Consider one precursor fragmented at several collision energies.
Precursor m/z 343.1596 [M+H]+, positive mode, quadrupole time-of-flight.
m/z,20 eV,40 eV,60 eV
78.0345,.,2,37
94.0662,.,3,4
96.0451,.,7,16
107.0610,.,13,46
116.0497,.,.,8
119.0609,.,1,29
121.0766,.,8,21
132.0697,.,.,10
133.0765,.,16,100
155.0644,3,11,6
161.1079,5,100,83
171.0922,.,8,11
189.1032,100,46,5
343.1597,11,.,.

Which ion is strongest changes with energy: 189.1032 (C11H13N2O+) at the low end, 133.0765 (C8H9N2+) at the high end.
formula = C18H22N4OS
smiles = Cc1csc(N(C(=O)C2CCCN(c3ccccn3)C2)C2CC2)n1
